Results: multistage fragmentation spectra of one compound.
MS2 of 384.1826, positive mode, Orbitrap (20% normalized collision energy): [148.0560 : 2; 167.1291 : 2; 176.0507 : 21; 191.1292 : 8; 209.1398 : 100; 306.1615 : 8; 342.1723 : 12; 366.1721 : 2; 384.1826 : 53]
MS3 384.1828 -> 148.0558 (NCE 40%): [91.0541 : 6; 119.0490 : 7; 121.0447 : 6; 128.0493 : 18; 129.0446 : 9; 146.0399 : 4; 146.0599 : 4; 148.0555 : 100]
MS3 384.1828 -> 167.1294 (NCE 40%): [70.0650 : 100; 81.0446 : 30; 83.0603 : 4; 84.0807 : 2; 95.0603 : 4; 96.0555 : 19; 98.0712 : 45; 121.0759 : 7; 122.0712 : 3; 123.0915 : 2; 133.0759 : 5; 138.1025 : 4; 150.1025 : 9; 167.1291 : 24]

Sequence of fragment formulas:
C20H23FN5O2+ -(C11H16N4O2)-> C9H7FN+
C20H23FN5O2+ -(C12H8FNO2)-> C8H15N4+
What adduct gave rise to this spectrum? [M+H]+. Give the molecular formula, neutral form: C20H22FN5O2. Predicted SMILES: CC(=O)Nc1cn[nH]c1C1CCCN(C(=O)Cc2c[nH]c3cc(F)ccc23)C1.
